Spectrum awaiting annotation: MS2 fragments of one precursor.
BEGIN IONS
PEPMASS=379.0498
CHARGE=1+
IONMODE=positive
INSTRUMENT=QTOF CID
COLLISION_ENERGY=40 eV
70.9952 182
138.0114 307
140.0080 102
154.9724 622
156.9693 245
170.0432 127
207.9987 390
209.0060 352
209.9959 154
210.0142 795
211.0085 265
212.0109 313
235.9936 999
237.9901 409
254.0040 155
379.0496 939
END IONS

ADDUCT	[M+H]+
FORMULA	C15H14ClF3N2O2S
SMILES	Cc1nc(-c2cccc(Cl)c2)sc1C(=O)N(C)CC(O)C(F)(F)F
NAME	2-(3-chlorophenyl)-N,4-dimethyl-N-(3,3,3-trifluoro-2-hydroxypropyl)-1,3-thiazole-5-carboxamide
